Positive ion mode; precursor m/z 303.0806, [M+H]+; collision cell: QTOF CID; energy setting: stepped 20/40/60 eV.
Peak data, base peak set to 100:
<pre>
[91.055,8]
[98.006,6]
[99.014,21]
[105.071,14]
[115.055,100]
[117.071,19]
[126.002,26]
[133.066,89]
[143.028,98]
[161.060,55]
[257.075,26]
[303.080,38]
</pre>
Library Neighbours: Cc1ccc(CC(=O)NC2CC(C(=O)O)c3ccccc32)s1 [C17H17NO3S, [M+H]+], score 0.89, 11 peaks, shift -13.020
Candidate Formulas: C12H15FN2O4S (-1.1 ppm), C15H14N2O3S (+2.7 ppm), C14H16ClFO4 (+4.0 ppm), C14H17Cl2FN2 (-6.5 ppm), C9H14ClF3N4O2 (-8.0 ppm); 58 CHNOPSFCl formulas within 10 ppm
Formula: C15H14N2O3S
Precursor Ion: C15H15N2O3S+
Rdbe: 10
Smiles: O=C(Cc1cncs1)NC1CC(C(=O)O)c2ccccc21
